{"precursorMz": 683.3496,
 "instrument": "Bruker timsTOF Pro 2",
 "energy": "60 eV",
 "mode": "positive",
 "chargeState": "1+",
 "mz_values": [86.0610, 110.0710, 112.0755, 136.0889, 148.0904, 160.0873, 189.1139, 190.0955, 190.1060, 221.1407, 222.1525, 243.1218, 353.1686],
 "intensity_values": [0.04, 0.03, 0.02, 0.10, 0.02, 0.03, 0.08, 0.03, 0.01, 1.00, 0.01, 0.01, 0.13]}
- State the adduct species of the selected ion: [2M+Na]+
- Which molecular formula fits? C16H22N6O2
- SMILES: COC1CC(c2nc(C3CC3)n[nH]2)N(Cc2noc(C3CC3)n2)C1
